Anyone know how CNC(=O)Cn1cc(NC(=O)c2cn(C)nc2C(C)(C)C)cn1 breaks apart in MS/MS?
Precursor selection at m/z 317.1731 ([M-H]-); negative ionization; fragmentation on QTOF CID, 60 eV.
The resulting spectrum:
> 30 %: 108.0205 [C4H2N3O-]
5–30 %: 107.0121,134.0357 [C6H4N3O-],174.0687,228.0880 [C11H10N5O-],229.0965,230.1061 [C11H12N5O-],244.1206 [C12H14N5O-]
≤ 5 %: 187.0768,188.0818,189.0918,214.0710
CCS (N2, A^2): 197.2
